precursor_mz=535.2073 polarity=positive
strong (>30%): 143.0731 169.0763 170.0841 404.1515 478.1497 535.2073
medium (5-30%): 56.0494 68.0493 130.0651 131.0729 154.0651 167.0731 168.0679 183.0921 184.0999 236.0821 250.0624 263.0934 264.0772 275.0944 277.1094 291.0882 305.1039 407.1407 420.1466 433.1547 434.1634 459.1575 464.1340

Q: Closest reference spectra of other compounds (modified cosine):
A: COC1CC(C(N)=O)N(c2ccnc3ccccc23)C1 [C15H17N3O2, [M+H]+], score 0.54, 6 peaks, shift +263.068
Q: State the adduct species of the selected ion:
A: [M+H]+
Q: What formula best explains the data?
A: C28H25F3N6O2
Q: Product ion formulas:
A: 478.1497 C25H19F3N5O2+; 464.1340 C24H17F3N5O2+; 420.1466 C25H18N5O2+; 305.1039 C17H13N4O2+; 291.0882 C16H11N4O2+; 68.0493 C4H6N+; 56.0494 C3H6N+
Q: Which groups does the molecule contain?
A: methoxy; secondary amine; aniline nitrogen; benzene ring; pyridine; piperazine; imidazole
Q: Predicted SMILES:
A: COc1ccc(-c2ccc3ncc4c(c3c2)n(-c2ccc(N3CCNCC3)c(C(F)(F)F)c2)c(=O)n4C)cn1
Q: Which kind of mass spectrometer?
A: Orbitrap ID-X
Q: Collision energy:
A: NCE 60%
